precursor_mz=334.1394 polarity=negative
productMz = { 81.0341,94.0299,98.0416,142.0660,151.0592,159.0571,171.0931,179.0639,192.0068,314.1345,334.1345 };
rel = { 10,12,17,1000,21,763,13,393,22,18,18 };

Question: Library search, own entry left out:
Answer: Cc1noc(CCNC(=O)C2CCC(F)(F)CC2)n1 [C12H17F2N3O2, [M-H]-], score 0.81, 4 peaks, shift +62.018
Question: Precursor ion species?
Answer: [M-H]-
Question: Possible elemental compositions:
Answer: C14H23F2N3O2S (-3.7 ppm), C10H19F2N9S (+4.3 ppm), C17H19F2N3O2 (+6.4 ppm), C22H22ClN (+7.8 ppm), C12H20ClF2N7 (+8.9 ppm); 45 CHNOPSFCl formulas within 10 ppm
Question: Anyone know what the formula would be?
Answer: C17H19F2N3O2
Question: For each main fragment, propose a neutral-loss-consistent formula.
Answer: 179.0639 C6H9F2N2O2-, 159.0571 C6H8FN2O2-, 142.0660 C10H8N-
Question: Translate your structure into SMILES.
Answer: O=C(NCCc1ccc2ccccc2n1)N1CC(F)(F)CC1CO
Question: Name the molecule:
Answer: 4,4-difluoro-2-(hydroxymethyl)-N-[2-(quinolin-2-yl)ethyl]pyrrolidine-1-carboxamide
Question: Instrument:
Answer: Bruker timsTOF Pro 2
Question: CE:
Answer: stepped 20/40/60 eV
Question: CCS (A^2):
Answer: 188.3
